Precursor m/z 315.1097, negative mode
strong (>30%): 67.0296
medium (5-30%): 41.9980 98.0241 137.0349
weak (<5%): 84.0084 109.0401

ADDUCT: [M-H]-
CANDIDATE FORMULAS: C11H21FO9 (+0.1 ppm), C15H16N4O4 (-0.6 ppm), C14H24Cl2F2O (-0.8 ppm), C12H22F2O5S (+4.4 ppm), C16H12N8 (-4.8 ppm); 26 CHNOPSFCl formulas within 5 ppm
FORMULA: C15H16N4O4
FRAGMENTS: 109.0401 C5H5N2O-; 98.0241 C4H4NO2-; 67.0296 C3H3N2-; 41.9980 CNO-
GROUPS: amide; imide; furan; pyrazole
SMILES: c1cnn(C(CNC(=O)CN2C(=O)CCC2=O)c2ccco2)c1
INSTRUMENT: Orbitrap ID-X
COLLISION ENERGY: 60% (normalized)
